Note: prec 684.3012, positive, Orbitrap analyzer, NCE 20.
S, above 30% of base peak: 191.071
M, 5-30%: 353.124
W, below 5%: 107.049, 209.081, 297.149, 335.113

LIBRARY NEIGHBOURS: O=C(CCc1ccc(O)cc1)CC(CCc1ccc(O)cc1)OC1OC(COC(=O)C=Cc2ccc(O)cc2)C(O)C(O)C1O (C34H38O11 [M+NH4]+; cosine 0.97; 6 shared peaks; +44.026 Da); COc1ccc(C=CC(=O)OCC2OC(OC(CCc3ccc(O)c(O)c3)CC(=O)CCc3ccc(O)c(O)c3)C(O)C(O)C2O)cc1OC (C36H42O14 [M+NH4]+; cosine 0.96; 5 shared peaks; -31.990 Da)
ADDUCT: [M+NH4]+
NEUTRAL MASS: 666.2676
FORMULA: C36H42O12
FRAGMENTS: 353.124 C17H21O8+, 191.071 C11H11O3+
CLASS: Diarylheptanoids / Linear diarylheptanoids
SMILES: COc1ccc(C=CC(=O)OCC2OC(OC(CCc3ccc(O)cc3)CC(=O)CCc3ccc(O)cc3)C(O)C(O)C2O)cc1OC
